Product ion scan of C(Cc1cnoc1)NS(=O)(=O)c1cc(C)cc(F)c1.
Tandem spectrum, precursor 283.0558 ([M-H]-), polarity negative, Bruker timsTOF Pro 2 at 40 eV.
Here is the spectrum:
[188.0189,77] <C7H7FNO2S->|[125.0406,4]|[124.0569,100]|[104.0509,6]|[79.9816,9] <H2NO2S->
